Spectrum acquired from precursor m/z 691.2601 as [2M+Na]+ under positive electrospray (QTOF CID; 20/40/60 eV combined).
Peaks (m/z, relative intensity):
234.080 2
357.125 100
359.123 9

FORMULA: C17H22N2O3S
RDBE: 8
